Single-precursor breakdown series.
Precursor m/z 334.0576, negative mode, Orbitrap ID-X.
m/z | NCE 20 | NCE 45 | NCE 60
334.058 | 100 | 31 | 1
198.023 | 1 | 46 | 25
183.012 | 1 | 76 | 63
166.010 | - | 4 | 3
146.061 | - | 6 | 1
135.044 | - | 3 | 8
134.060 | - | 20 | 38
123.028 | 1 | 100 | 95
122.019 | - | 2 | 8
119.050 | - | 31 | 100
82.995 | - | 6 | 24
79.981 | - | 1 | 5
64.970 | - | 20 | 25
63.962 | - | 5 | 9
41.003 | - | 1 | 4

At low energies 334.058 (C16H16NO3S2-) dominates the spectrum; 119.050 (C8H7O-) does so at high energies.
Q: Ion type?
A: [M-H]-
Q: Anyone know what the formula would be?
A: C16H17NO3S2
Q: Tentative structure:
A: CC(=O)c1cccc(S(=O)(=O)NCC2(c3cccs3)CC2)c1
